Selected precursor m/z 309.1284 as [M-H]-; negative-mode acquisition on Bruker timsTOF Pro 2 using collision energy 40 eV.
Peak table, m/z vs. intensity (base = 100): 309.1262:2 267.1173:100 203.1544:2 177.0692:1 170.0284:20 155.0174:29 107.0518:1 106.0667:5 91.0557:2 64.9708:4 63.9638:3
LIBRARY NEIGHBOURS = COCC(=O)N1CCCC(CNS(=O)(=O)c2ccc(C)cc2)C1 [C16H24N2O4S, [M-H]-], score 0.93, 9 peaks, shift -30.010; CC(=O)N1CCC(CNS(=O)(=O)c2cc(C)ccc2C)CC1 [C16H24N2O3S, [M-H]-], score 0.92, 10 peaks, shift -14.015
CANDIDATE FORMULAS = C15H20ClFN4 (-1.2 ppm), C15H22N2O3S (+1.8 ppm), C15H25ClF2S (+7.5 ppm); 37 CHNOPSFCl formulas within 10 ppm
FORMULA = C15H22N2O3S
PRECURSOR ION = C15H21N2O3S-
NEUTRAL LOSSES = C2H2O (ketene) to 267.1173
SMILES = CC(=O)N1CCCC(CNS(=O)(=O)c2ccc(C)cc2)C1
